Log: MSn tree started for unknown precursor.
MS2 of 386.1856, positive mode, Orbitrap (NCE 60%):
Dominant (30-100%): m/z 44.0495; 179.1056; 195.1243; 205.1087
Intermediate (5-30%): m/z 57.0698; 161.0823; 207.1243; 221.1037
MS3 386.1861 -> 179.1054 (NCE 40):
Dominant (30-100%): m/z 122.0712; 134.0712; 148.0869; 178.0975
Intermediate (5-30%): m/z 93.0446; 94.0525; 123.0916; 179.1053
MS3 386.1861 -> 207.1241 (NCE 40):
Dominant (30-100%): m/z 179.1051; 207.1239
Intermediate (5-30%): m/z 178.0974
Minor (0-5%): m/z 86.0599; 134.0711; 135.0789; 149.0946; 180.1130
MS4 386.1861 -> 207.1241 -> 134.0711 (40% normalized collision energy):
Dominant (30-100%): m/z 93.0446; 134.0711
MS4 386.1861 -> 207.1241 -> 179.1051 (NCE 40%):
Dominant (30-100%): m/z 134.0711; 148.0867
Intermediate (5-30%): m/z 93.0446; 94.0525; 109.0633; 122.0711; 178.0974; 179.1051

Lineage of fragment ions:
C16H28N5O4S+ -(C7H15N2O3S)-> C9H13N3O+
C16H28N5O4S+ -(C6H13NO3S)-> C10H15N4O+ -(C3H7NO)-> C7H8N3+
C16H28N5O4S+ -(C6H13NO3S)-> C10H15N4O+ -(CH2N)-> C9H13N3O+
Question: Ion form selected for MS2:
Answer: [M+H]+
Question: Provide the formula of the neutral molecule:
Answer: C16H27N5O4S
Question: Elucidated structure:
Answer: CCCCS(=O)(=O)N(C)CC(=O)NCc1nccc(N2CCOCC2)n1
